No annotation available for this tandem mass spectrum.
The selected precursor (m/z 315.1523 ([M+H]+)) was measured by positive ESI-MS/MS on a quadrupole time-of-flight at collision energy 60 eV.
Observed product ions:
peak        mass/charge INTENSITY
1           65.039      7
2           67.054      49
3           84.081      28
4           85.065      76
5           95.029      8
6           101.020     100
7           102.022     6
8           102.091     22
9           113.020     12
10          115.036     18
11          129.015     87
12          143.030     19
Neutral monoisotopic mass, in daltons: 314.1442
Formula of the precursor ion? C15H21F2N2O3+
What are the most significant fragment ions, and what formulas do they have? 143.030 C7H5F2O+, 129.015 C6H3F2O+, 115.036 C6H5F2+, 102.091 C5H12NO+, 101.020 C5H3F2+, 85.065 C5H9O+, 84.081 C5H10N+, 67.054 C5H7+
Assignment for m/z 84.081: C5H10N+
How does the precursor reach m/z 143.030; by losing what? C8H16N2O2
What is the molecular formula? C15H20F2N2O3
Number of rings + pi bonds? 6
Substructure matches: urea, benzene ring, aryl fluoride
Best-matching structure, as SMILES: CC(COc1ccc(F)cc1F)NC(=O)NCC1CCCO1
